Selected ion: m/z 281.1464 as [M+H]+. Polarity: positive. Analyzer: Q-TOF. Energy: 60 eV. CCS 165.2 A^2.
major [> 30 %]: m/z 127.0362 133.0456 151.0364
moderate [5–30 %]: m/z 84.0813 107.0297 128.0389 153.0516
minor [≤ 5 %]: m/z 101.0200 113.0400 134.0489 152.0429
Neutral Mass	280.1387
Precursor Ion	C15H19F2N2O+
Fragments	153.0516 C9H7F2+; 151.0364 C9H5F2+; 127.0362 C7H5F2+; 107.0297 C7H4F+; 84.0813 C5H10N+
Diagnostic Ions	84.0813 = tetrahydropyridinium (piperidine type)
Formula	C15H18F2N2O
Rdbe	7
Groups	amide, primary amine, benzene ring, piperidine, aryl fluoride
Smiles	NC1CCCN(C(=O)C2CC2c2cc(F)ccc2F)C1
